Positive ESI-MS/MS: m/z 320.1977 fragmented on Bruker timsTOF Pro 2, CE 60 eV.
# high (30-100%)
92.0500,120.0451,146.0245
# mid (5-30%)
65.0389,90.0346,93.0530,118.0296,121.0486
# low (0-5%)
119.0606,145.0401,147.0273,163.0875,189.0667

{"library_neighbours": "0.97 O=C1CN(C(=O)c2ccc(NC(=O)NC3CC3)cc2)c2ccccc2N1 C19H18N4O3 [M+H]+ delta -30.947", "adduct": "[M+H]+", "formula": "C17H25N3O3", "fragments": "146.0245 C8H4NO2+; 120.0451 C7H6NO+; 92.0500 C6H6N+", "groups": "amide; urea; benzene ring; morpholine", "smiles": "CC(C)NC(=O)Nc1ccc(C(=O)N2CCOCC2(C)C)cc1"}
